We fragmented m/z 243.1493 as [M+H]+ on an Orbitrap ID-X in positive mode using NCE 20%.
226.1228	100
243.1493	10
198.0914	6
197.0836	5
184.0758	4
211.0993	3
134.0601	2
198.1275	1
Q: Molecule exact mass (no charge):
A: 242.1419
Q: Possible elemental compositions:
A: C15H18N2O (+0.5 ppm), C7H20ClFN6 (-0.7 ppm), C12H19FN2O2 (-4.3 ppm)
Q: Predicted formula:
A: C15H18N2O
Q: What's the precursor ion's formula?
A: C15H19N2O+
Q: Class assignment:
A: Quinolines and derivatives / Quinolones and derivatives
Q: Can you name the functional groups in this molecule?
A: primary amine; pyridine
Q: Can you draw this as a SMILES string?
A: C1c2[nH]c(=O)ccc2C2(N)CC(C)=CC1C2=CC
Q: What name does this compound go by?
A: Huperzine A
Q: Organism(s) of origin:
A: Huperzia serrata, Phlegmariurus varius, Huperzia selago and 18 more
